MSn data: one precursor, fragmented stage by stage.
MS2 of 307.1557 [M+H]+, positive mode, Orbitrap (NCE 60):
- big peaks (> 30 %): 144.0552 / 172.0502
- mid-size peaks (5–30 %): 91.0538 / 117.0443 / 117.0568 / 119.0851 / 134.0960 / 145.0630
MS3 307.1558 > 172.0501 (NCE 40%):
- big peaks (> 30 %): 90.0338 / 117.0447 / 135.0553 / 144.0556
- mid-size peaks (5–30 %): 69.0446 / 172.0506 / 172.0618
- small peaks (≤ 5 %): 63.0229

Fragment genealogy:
C18H19N4O+ -(C9H13N)-> C9H6N3O+
Which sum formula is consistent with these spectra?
C18H18N4O
Annotation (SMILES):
Cc1cc(C)c(NC(=O)c2ccc(-n3cccn3)nc2)c(C)c1
